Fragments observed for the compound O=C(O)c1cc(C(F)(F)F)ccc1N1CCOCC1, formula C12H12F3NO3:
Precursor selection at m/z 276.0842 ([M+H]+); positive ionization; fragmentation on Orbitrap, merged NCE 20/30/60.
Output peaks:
{73.028, 5.7}, {131.073, 8.9} C9H9N+, {143.073, 12.3} C10H9N+, {159.041, 10.3}, {165.051, 3.4}, {172.056, 5.6}, {173.021, 6.3} C8H4F3O+, {180.062, 15.8} C10H8F2N+, {185.045, 3.6} C9H6F3N+, {186.053, 4.5} C9H7F3N+, {192.062, 9.9} C11H8F2N+, {200.032, 4.6} C9H5F3NO+, {200.068, 11.2} C10H9F3N+, {212.068, 61.2} C11H9F3N+, {214.047, 7.2} C10H7F3NO+, {222.053, 3.1} C12H7F3N+, {228.063, 17.6} C11H9F3NO+, {240.063, 5.9} C12H9F3NO+, {258.074, 61.5} C12H11F3NO2+, {276.084, 100.0} C12H13F3NO3+
